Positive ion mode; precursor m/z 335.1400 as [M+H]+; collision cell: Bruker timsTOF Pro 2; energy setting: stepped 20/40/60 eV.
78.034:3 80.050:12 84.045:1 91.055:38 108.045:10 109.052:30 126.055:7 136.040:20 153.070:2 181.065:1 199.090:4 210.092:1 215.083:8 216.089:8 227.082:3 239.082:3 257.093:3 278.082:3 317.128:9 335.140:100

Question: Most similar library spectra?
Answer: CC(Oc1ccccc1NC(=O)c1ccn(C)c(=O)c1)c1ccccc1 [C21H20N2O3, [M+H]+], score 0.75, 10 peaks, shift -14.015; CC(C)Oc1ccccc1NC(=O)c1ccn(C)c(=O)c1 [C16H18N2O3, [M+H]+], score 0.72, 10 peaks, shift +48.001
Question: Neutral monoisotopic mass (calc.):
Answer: 334.1317
Question: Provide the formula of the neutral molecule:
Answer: C20H18N2O3
Question: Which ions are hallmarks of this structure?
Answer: 91.055 = benzyl/tropylium
Question: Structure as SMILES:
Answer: Cn1ccc(C(=O)Nc2cc(Cc3ccccc3)ccc2O)cc1=O
